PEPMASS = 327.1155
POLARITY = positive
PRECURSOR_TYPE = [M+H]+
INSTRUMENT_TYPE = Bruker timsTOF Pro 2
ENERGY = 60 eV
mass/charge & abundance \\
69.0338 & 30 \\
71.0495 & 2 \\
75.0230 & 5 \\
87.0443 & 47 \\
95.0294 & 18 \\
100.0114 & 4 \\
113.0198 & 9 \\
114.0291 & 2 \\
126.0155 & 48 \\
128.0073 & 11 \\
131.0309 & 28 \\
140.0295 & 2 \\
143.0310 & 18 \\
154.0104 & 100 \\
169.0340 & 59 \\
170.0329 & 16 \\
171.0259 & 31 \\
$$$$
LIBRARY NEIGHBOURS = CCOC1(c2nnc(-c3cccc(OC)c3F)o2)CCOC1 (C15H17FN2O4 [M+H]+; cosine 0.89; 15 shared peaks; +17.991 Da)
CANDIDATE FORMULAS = C15H16F2N2O4 (+1.3 ppm), C13H21F3N2S2 (-4.9 ppm), C14H19F4O2P (+7.2 ppm), C15H17ClF2N4 (-8.5 ppm); 65 CHNOPSFCl formulas within 10 ppm
FORMULA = C15H16F2N2O4
RDBE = 8
SMILES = c1(-c2nnc(C3(OCC)CCOC3)o2)c(F)ccc(OC)c1F
NAME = 2-(2,6-difluoro-3-methoxyphenyl)-5-(3-ethoxyoxolan-3-yl)-1,3,4-oxadiazole
